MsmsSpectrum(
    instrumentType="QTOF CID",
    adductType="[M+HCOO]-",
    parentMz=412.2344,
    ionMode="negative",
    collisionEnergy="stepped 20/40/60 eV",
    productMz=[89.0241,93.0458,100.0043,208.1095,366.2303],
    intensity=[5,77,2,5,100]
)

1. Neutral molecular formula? C21H29N5O
2. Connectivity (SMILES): CC(NC(=O)N1CCC2(CCN(Cc3ccccc3)CC2)C1)c1cn[nH]c1
